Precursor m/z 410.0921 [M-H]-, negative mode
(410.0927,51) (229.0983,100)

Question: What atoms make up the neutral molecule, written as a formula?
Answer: C21H18ClN3O4
Question: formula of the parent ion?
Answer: C21H17ClN3O4-
Question: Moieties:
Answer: amide, benzene ring, morpholine, aryl chloride
Question: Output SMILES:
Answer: N(C(=O)c1cc(-c2cccc(Cl)c2)no1)c1cccc(C(=O)N2CCOCC2)c1
Question: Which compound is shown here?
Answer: 3-(3-chlorophenyl)-N-[3-(morpholine-4-carbonyl)phenyl]-1,2-oxazole-5-carboxamide
Question: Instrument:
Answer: Bruker timsTOF Pro 2
Question: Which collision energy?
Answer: 20 eV
Question: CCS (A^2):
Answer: 207.2
